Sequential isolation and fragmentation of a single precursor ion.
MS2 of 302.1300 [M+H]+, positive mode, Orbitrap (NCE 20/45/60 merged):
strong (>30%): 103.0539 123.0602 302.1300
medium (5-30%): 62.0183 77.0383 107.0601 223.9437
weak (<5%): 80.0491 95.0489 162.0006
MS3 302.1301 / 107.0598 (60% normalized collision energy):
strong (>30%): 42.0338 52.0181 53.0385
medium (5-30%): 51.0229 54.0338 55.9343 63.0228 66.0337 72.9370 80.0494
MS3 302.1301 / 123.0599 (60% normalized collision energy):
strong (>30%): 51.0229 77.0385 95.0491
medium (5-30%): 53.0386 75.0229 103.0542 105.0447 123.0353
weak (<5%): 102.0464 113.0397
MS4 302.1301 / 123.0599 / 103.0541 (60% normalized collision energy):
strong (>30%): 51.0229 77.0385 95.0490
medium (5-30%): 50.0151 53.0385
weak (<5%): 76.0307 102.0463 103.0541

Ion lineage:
C16H17FN3O2+, minus C10H10FNO2 gives C6H7N2+
C16H17FN3O2+, minus C8H9N3O2 gives C8H8F+, minus FH gives C8H7+
1. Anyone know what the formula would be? C16H16FN3O2
2. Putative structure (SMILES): O=C(NCCc1ccc(F)cc1)c1cc2c(nn1)CCOC2
